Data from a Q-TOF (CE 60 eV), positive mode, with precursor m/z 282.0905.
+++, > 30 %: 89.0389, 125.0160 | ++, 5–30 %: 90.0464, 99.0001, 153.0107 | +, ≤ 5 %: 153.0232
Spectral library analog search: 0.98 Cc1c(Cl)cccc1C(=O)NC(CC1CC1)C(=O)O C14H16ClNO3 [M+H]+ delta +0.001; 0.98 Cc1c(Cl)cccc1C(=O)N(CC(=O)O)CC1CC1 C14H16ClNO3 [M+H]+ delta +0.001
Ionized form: [M+H]+
Which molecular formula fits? C14H16ClNO3
Are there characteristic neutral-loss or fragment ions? 125.0160 = chlorobenzyl
Tentative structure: Cc1cc(Cl)cc(C(=O)N2CCC(C(=O)O)CC2)c1
